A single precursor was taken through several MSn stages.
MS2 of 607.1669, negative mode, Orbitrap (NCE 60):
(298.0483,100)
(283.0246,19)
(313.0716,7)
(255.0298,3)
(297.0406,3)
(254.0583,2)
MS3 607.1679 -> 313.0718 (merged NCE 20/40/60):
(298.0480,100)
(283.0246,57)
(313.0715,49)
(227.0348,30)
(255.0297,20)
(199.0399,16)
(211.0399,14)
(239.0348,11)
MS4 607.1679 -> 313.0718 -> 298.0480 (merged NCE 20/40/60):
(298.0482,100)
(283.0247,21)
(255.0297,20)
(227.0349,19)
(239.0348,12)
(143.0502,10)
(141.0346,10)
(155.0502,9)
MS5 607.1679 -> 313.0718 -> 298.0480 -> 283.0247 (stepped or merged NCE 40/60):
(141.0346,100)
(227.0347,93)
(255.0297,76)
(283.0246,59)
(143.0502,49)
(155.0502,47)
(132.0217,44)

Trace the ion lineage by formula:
C28H31O15- -(C11H18O9)-> C17H13O6- -(CH3)-> C16H10O6- -(CH3)-> C15H7O6-
Determine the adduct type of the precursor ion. [M-H]-. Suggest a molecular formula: C28H32O15. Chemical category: Phenylpropanoids and polyketides > Isoflavonoids. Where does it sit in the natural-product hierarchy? Shikimates and Phenylpropanoids > Isoflavonoids. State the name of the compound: Kakkalide. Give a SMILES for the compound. COc1ccc(-c2coc3cc(OC4OC(COC5OCC(O)C(O)C5O)C(O)C(O)C4O)c(OC)c(O)c3c2=O)cc1. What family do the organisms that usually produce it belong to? Fabaceae.
